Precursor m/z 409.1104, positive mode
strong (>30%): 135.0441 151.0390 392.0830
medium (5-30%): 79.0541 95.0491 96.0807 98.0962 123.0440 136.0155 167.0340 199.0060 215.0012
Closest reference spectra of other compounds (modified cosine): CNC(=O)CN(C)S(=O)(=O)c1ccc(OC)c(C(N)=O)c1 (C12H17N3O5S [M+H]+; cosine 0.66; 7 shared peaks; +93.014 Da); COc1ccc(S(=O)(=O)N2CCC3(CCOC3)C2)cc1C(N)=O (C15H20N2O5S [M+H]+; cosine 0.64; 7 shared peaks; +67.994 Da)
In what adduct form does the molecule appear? [M+NH4]+
So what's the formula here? C15H21NO7S2
Diagnostic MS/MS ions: 135.0441 = methylenedioxybenzyl or methoxybenzoyl
Proposed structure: COc1ccc(S(=O)(=O)N2CCCC(S(C)(=O)=O)CC2)cc1C(=O)O
MS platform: Orbitrap ID-X
CE: NCE 15/20/60 merged
